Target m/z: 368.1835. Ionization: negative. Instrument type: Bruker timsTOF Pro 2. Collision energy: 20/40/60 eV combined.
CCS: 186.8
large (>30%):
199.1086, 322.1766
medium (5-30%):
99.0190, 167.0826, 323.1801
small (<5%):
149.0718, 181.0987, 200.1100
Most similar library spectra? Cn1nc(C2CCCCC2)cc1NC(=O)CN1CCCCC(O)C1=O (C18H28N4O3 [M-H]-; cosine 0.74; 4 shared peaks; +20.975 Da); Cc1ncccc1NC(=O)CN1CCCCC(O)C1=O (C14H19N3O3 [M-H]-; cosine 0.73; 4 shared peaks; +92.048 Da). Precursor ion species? [M+HCOO]-. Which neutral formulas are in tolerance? C16H25N3O4 (+2.4 ppm), C16H25F4NO (-6.0 ppm), C9H22FN9O3 (+7.2 ppm); 22 CHNOPSFCl formulas within 10 ppm. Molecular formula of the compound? C16H25N3O4. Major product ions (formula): 322.1766 C16H24N3O4-, 199.1086 C9H15N2O3-, 167.0826 C8H11N2O2-, 99.0190 C3H3N2O2-. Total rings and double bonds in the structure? 6. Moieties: amide, lactam, methoxy. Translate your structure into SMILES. CCc1noc(C)c1CNC(=O)CN1CCCCC(OC)C1=O.
